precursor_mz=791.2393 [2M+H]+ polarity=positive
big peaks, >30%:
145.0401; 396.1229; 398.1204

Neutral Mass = 395.1149
Formula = C20H18ClN5O2
Precursor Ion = C40H37Cl2N10O4+
Smiles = CCCN(Cc1nc2cc(Cl)ccc2c(=O)[nH]1)C(=O)c1ccn2ccnc2c1
Instrument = Bruker timsTOF Pro 2
Collision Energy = 20/40/60 eV combined
Ccs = 265.9
